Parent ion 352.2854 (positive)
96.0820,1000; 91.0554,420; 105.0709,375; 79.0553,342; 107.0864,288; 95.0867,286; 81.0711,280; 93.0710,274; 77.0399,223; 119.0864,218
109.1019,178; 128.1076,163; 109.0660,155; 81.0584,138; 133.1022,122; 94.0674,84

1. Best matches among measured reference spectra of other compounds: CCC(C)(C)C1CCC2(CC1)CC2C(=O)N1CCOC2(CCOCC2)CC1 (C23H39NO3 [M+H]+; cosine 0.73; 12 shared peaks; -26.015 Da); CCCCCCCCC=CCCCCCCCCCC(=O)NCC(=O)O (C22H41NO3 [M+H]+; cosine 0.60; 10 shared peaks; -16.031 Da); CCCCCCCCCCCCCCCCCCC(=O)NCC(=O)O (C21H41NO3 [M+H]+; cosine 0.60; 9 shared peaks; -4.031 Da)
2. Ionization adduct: [M+H]+
3. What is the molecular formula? C21H37NO3
4. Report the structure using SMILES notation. C1CC(O)(COC)CCN1C(=O)C1CC12CCC(C(C)(C)CC)CC2
5. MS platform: Bruker timsTOF Pro 2
6. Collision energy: 60 eV
7. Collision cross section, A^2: 195.1
